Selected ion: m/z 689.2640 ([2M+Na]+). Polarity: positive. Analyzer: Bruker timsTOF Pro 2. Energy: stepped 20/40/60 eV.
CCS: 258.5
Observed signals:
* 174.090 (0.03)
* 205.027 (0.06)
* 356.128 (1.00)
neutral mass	333.1376
formula	C18H20FNO4
precursor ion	C36H40F2N2NaO8+
fragments	205.027 C9H7FNaO3+
smiles	COc1ccc(C(NC(=O)C2CC3C=CC2CC3)C(=O)O)cc1F
name	rac-2-{[(1R,2R,4R)-bicyclo[2.2.2]oct-5-en-2-yl]formamido}-2-(3-fluoro-4-methoxyphenyl)acetic acid
